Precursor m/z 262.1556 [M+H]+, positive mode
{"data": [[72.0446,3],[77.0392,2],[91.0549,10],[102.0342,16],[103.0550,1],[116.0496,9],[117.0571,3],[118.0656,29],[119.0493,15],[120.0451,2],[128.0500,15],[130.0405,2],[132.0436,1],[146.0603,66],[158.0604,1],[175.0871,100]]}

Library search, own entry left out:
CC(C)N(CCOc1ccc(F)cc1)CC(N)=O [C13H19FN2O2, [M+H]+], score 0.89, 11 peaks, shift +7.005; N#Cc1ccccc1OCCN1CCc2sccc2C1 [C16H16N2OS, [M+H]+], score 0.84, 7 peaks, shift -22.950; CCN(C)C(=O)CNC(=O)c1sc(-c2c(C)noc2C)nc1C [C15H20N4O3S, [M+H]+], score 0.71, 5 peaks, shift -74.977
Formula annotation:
C14H19N3O2
MS2 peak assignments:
175.0871 C10H11N2O+, 146.0603 C9H8NO+, 128.0500 C9H6N+, 119.0493 C8H7O+, 118.0656 C8H8N+, 116.0496 C8H6N+, 102.0342 C7H4N+, 91.0549 C7H7+
Note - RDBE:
7
What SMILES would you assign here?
CC(C)N(CCOc1ccc(C#N)cc1)CC(N)=O
Any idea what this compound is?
2-{[2-(4-cyanophenoxy)ethyl](propan-2-yl)amino}acetamide
Instrument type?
Bruker timsTOF Pro 2
CE:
40 eV
Collision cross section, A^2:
167.5
